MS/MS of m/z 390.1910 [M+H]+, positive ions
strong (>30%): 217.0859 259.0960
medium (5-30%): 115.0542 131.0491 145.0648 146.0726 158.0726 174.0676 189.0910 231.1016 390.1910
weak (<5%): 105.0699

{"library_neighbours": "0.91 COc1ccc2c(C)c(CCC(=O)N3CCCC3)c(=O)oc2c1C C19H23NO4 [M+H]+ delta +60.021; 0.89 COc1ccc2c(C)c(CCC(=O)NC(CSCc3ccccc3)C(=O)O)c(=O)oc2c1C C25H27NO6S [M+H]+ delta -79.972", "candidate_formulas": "C21H27NO6 (-0.3 ppm), C16H28ClN5O4 (+1.9 ppm), C15H28N5O5P (+2.4 ppm), C15H33Cl2N3O4 (-2.8 ppm); 38 CHNOPSFCl formulas within 5 ppm", "formula": "C21H27NO6", "rdbe": "9", "class": "Amino acids, peptides, and analogues", "name": "EiM07-28543", "smiles": "c1(C)c(CCC(=O)NC(CC(C)C)C(=O)O)c(=O)oc2c(C)c(OC)ccc12", "instrument": "Orbitrap ID-X, MSn scans merged into one pseudo-MS2", "collision_energy": "stepped or merged NCE 15/20/40/60"}
